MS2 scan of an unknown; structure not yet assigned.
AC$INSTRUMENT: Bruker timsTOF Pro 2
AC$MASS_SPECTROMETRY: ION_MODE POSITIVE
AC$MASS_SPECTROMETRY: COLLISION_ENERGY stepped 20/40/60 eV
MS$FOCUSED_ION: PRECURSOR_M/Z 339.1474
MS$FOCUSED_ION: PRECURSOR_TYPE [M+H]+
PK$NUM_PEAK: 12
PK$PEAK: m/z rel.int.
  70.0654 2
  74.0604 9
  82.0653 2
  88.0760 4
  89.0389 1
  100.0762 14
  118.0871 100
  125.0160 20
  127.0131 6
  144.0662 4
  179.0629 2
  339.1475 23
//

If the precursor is [M+H]+, then M = 339.1474 - 1.0073 = 338.1401 Da.
Accurate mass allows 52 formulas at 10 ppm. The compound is C17H23ClN2O3 (+1.2 ppm, 7 rings plus double bonds).
Proposed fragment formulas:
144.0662 C6H10NO3+, loss of C11H14ClN
125.0160 C7H6Cl+, loss of C10H18N2O3; chlorobenzyl
118.0871 C5H12NO2+, loss of C12H12ClNO
100.0762 C5H10NO+, loss of C12H14ClNO2; methylene-morpholinium
88.0760 C4H10NO+, loss of C13H14ClNO2
74.0604 C3H8NO+, loss of C14H16ClNO2
These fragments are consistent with N-{[1-(4-chlorophenyl)cyclobutyl]methyl}-2-(hydroxymethyl)morpholine-4-carboxamide, C17H23ClN2O3 (O=C(NCC1(c2ccc(Cl)cc2)CCC1)N1CCOC(CO)C1).
